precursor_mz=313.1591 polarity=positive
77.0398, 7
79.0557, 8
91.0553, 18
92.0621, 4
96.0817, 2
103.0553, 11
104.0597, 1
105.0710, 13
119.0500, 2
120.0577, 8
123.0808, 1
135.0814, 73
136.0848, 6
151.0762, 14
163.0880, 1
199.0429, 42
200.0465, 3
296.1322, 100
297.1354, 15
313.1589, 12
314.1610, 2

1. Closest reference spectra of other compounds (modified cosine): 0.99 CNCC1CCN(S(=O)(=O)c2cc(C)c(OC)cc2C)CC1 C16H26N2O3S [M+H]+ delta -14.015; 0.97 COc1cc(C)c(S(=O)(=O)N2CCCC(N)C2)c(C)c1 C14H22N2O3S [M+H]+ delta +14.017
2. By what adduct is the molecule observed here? [M+H]+
3. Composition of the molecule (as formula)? C15H24N2O3S
4. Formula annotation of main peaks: 296.1322 C15H22NO3S+, 199.0429 C9H11O3S+, 135.0814 C9H11O+, 120.0577 C8H8O+, 105.0710 C8H9+, 103.0553 C8H7+, 91.0553 C7H7+, 79.0557 C6H7+
5. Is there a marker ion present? 77.0398 = phenyl
6. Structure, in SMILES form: COc1cc(C)c(S(=O)(=O)N2CCC(CN)CC2)cc1C
7. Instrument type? Bruker timsTOF Pro 2
8. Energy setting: 20/40/60 eV combined
